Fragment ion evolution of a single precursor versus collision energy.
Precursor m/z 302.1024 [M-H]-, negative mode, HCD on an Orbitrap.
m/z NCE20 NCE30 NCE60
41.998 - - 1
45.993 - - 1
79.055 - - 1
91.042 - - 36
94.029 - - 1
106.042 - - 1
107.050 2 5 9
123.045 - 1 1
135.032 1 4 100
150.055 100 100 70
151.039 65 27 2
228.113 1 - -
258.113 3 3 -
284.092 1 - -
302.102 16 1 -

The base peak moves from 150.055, C8H8NO2-, at the lowest energy to 135.032, C7H5NO2-, at the highest.
Q: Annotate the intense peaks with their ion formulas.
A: 151.039 C8H7O3-, 150.055 C8H8NO2-, 135.032 C7H5NO2-, 91.042 C6H5N-
Q: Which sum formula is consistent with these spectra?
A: C16H17NO5
Q: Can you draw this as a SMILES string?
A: COC(=O)c1ccc(NC(=O)C2CC=CCC2C(=O)O)cc1
